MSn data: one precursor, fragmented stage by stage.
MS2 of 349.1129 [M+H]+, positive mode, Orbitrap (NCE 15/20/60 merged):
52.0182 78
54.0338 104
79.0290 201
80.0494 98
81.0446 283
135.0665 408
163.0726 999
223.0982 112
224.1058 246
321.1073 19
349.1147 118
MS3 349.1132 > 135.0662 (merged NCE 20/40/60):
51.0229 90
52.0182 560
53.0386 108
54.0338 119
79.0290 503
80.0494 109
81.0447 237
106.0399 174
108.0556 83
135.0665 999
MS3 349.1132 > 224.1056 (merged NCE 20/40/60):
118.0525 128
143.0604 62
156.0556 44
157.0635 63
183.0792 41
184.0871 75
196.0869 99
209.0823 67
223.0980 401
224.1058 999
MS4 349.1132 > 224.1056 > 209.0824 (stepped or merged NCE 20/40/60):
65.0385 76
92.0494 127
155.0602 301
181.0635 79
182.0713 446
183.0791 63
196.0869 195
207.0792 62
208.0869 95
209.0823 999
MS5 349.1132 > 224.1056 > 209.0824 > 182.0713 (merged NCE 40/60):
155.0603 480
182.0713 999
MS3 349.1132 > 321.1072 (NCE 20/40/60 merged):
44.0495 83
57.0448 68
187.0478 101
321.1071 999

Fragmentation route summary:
C14H12F3N8+ -(N2)-> C14H12F3N6+
What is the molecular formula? C14H11F3N8
Tentative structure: FC(F)(F)c1nc2ccccc2n1CCNc1ccc2nnnn2n1
